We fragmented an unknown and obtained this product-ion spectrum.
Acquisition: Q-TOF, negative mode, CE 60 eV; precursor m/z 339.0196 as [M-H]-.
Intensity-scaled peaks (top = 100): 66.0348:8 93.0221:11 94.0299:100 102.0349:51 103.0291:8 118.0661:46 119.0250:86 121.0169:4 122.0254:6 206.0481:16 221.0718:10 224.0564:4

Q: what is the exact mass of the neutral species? 340.0285
Product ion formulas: 122.0254 C6H4NO2-, 119.0250 C6H3N2O-, 103.0291 C6H3N2-, 102.0349 C7H4N-, 94.0299 C5H4NO-, 66.0348 C4H4N-
Fragment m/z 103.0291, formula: C6H3N2-
Proposed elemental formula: C14H13ClN2O4S
Substructures: amide; phenol; benzene ring; pyridine; aryl chloride
Putative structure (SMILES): CS(=O)(=O)c1ccc(CNC(=O)c2ncccc2O)cc1Cl
So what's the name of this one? N-[(3-chloro-4-methanesulfonylphenyl)methyl]-3-hydroxypyridine-2-carboxamide
